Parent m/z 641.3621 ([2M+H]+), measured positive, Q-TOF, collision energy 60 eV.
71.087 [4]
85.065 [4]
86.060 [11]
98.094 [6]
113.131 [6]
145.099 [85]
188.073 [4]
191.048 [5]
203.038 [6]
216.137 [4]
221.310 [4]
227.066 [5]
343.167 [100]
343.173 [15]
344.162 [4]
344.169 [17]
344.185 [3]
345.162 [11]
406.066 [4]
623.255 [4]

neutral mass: 320.1770
formula: C14H28N2O4S
precursor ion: C28H57N4O8S2+
fragments: 191.048 C6H11N2O3S+; 113.131 C8H17+; 86.060 C4H8NO+
smiles: CNC(=O)C1CN(S(=O)(=O)CC(C(C)C)C(C)C)CCO1
